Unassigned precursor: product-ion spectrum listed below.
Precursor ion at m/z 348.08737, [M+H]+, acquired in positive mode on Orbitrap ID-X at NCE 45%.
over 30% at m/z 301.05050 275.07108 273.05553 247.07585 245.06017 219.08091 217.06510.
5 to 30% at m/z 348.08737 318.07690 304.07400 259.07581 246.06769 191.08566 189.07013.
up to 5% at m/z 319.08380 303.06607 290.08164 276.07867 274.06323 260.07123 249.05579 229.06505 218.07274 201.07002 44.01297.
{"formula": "C20H13NO5", "groups": "lactam; benzene ring", "name": "Helioxanthin derivative 5-4-2", "smiles": "O=C1NCc2c1cc1ccc3c(c1c2-c1ccc2c(c1)OCO2)OCO3"}
